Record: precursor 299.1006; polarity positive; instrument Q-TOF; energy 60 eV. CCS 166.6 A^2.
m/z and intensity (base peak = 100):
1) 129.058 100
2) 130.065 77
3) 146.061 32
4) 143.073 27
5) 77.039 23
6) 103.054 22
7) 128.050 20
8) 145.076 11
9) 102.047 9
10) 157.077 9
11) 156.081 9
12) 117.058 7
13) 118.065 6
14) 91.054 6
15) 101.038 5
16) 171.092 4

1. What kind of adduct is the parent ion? [M+H]+
2. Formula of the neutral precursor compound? C14H13F3N2O2
3. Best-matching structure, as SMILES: O=C(NCCC(O)C(F)(F)F)c1ccnc2ccccc12
